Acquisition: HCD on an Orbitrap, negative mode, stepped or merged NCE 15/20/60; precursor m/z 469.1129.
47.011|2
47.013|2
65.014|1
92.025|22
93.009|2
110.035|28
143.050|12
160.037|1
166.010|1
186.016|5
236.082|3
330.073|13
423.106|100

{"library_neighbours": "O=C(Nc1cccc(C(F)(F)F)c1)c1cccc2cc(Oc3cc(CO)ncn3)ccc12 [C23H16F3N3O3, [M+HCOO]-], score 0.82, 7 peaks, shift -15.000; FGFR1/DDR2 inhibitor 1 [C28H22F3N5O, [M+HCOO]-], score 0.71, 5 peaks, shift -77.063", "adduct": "[M+HCOO]-", "formula": "C22H15F3N4O2", "smiles": "Nc1nccc(Oc2ccc3c(C(=O)Nc4cccc(C(F)(F)F)c4)cccc3c2)n1"}
